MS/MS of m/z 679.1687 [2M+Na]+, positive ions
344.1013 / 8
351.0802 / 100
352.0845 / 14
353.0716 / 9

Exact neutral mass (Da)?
328.0893
Deduce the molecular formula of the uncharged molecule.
C14H17FN2O4S
Any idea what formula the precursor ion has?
C28H34F2N4NaO8S2+
MS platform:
Bruker timsTOF Pro 2
Energy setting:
40 eV
Collision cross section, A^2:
230.3
